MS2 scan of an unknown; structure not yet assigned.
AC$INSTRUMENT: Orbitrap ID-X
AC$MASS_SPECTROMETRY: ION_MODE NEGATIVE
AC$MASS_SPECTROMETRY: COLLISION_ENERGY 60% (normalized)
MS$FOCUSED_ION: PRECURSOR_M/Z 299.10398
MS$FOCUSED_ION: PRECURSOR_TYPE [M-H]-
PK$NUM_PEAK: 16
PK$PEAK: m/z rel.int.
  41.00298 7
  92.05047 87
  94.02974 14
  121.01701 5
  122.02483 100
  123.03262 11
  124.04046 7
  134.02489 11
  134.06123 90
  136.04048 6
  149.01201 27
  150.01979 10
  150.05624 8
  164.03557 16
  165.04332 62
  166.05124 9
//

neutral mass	300.1110
precursor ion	C16H15N2O4-
fragments	165.04332 C8H7NO3-, 164.03557 C8H6NO3-, 149.01201 C7H3NO3-, 134.06123 C8H8NO-, 123.03262 C6H5NO2-, 122.02483 C6H4NO2-, 94.02974 C5H4NO-, 92.05047 C6H6N-
formula	C16H16N2O4
rdbe	10
groups	amide, phenol, benzene ring
smiles	CC(=O)Nc1ccc(Oc2ccc(NC(C)=O)cc2O)cc1
name	N-(4-(4-Acetamido-2-hydroxyphenoxy)phenyl)acetamide
